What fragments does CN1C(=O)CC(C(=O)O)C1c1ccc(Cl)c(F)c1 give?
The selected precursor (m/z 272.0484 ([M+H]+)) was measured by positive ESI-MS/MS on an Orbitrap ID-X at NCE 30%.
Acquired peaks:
>30% at m/z 58.0287 / 254.0377 / 169.0215 / 195.0008 / 226.0429 / 191.0740.
5-30% at m/z 172.0324 / 228.0585 / 213.0115 / 272.0484 / 167.0058 / 185.0167.
<5% at m/z 190.0661 / 134.0526 / 161.0393 / 133.0446 / 198.0480.
